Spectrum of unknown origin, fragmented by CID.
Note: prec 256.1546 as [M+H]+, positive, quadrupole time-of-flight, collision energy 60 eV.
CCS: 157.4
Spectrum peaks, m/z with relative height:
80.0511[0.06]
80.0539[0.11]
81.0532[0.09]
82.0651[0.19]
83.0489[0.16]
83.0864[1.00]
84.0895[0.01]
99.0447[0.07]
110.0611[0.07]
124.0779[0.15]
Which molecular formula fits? C13H21NO4
Annotation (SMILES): CC1(C(=O)N2CCC(O)(C(=O)O)CC2)CCCC1
